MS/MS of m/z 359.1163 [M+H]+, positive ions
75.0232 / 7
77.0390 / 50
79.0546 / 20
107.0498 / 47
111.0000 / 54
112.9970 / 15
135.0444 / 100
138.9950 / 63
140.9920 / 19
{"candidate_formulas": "C12H25Cl2N4O2P (-0.5 ppm), C19H19ClN2O3 (+1.7 ppm), C14H25ClFO5P (-6.1 ppm); 105 CHNOPSFCl formulas within 10 ppm", "formula": "C19H19ClN2O3", "groups": "amide; phenol; benzene ring; piperazine; aryl chloride", "smiles": "Cc1ccc(C(=O)N2CCN(C(=O)c3ccc(Cl)cc3)CC2)c(O)c1", "instrument": "Bruker timsTOF Pro 2", "collision_energy": "60 eV", "ccs": "190.1"}
